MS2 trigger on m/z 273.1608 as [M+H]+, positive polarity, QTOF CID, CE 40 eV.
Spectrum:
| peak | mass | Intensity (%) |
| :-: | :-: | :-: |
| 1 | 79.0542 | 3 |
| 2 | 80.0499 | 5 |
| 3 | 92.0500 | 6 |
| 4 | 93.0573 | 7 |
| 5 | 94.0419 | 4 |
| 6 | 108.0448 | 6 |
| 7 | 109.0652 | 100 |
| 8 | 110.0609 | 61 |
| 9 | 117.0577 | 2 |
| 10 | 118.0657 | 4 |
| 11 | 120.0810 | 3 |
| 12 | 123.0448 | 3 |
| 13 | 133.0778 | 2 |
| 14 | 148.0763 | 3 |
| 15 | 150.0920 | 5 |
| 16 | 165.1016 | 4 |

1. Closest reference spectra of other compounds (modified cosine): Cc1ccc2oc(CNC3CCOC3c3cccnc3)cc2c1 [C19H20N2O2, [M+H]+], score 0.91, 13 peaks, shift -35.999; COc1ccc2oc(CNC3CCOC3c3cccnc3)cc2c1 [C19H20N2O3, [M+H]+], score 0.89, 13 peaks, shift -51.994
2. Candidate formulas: C8H22ClFN6O (+2.8 ppm), C7H22FN6O2P (+3.4 ppm), C16H20N2O2 (+3.8 ppm), C11H21ClN6 (+7.0 ppm), C9H17FN8O (+9.5 ppm); 15 CHNOPSFCl formulas within 10 ppm
3. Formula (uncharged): C16H20N2O2
4. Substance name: (2R,3S)-N-[(5-ethylfuran-2-yl)methyl]-2-(pyridin-3-yl)oxolan-3-amine
5. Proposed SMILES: CCc1ccc(CNC2CCOC2c2cccnc2)o1
